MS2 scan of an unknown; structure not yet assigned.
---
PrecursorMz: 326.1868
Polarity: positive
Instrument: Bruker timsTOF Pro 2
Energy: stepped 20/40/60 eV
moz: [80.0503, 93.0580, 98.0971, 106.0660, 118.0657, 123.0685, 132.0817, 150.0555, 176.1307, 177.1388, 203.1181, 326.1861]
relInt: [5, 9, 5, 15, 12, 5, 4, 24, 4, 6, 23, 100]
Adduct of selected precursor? [M+H]+
So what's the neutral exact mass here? 325.1790
What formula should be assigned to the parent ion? C19H24N3O2+
Fragment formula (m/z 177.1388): C11H17N2+
Give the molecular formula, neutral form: C19H23N3O2
Rings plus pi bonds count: 10
Which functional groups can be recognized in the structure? amide; methoxy; pyridine
Annotated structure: COc1ccc(CC(=O)N2CCCCCC2c2ccncc2)nc1
